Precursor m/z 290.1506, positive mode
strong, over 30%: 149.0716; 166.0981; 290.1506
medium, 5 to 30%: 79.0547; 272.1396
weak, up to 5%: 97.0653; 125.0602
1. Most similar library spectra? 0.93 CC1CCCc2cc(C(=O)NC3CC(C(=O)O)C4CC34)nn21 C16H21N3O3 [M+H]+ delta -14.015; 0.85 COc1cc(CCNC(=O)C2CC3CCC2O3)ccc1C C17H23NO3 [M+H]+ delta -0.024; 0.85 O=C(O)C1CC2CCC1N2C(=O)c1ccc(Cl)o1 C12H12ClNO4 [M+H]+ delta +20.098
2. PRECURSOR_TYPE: [M+H]+
3. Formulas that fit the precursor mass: C15H19N3O3 (+2.4 ppm), C14H24ClNO3 (-4.0 ppm), C9H21F2N3O5 (-5.5 ppm), C8H16FN9O2 (+7.7 ppm), C12H23N3O3S (-9.3 ppm); 19 CHNOPSFCl formulas within 10 ppm
4. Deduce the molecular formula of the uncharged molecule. C15H19N3O3
5. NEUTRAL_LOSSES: H2O (water) to 272.1396
6. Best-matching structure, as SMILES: C12CC1C(NC(=O)c1cc3n(n1)CCCC3)CC2C(=O)O
7. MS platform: Bruker timsTOF Pro 2
8. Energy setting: 20 eV
9. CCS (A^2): 166.7
